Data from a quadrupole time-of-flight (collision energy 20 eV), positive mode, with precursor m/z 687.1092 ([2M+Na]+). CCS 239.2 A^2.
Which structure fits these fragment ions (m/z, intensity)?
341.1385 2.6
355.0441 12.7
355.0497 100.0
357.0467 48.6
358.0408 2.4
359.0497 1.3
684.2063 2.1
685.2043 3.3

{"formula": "C13H17ClN2O4S"}
